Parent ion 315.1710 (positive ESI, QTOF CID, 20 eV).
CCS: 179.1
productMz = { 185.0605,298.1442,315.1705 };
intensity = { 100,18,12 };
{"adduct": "[M+H]+", "neutral_mass": "314.1630", "formula": "C18H22N2O3", "fragments": "298.1442 C18H20NO3+; 185.0605 C12H9O2+", "smiles": "COc1ccc(C(=O)NCC2(N)CCOCC2)c2ccccc12", "name": "N-[(4-aminooxan-4-yl)methyl]-4-methoxynaphthalene-1-carboxamide"}
